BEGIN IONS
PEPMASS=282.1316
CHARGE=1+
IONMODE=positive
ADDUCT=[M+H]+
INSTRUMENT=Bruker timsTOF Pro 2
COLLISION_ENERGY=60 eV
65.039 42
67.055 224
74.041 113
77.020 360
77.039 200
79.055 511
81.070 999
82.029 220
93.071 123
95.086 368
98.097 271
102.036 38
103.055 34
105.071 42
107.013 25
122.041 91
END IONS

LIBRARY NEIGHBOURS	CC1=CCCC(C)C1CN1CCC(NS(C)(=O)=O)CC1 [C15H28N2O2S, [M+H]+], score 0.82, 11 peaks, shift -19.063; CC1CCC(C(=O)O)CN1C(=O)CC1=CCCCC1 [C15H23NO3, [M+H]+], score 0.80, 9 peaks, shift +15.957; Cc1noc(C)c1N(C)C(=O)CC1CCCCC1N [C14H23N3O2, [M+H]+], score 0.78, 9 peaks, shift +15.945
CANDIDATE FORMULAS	C12H18F3NO3 (+1.6 ppm), C10H15N7O3 (+2.4 ppm), C15H17F2NO2 (+5.6 ppm), C10H15F4N5 (-7.2 ppm); 16 CHNOPSFCl formulas within 10 ppm
FORMULA	C12H18F3NO3
FRAGMENTS	98.097 C6H12N+; 95.086 C7H11+; 82.029 C4H4NO+; 81.070 C6H9+; 79.055 C6H7+; 77.039 C6H5+; 77.020 C3H3F2+; 67.055 C5H7+
SMILES	N(C(=O)CCC(F)(F)F)C1(CC(=O)O)CCCCC1
